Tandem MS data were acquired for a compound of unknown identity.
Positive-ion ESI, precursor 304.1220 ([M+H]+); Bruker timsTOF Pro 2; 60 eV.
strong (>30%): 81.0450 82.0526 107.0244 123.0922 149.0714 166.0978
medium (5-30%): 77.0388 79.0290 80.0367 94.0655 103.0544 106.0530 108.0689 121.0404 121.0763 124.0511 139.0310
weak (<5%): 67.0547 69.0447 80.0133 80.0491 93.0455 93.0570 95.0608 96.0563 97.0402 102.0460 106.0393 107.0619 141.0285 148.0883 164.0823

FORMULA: C16H18ClN3O
SMILES: CC(NC(=O)c1cnc2n1CCCC2)c1ccc(Cl)cc1
